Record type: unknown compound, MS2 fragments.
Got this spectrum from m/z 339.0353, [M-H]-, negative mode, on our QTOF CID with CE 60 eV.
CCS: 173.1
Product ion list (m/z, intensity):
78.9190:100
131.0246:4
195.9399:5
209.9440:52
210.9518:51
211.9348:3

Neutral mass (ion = [M-H]-): 339.0353 + 1.0073 = 340.0426 Da.
Elemental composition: C14H17BrN2O3, +0.9 ppm, RDBE 7.
Formulas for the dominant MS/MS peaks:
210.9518 C7H4BrN2O-, loss of C7H12O2
209.9440 C7H3BrN2O-, loss of C7H13O2
195.9399 C7H3BrNO-, loss of C7H13NO2
131.0246 C7H3N2O-, loss of C7H13BrO2
78.9190 Br-, loss of C14H16N2O3; bromide
Fragment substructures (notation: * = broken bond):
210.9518 *Nc1nc2cc(Br)ccc2o1
209.9440 *Nc1nc2cc(Br)ccc2o1
195.9399 *c1nc2cc(Br)ccc2o1
131.0246 *Nc1nc2cc(*)ccc2o1
We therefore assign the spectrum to OC1(CCNc2nc3cc(Br)ccc3o2)CCCOC1, a compound of formula C14H17BrN2O3.
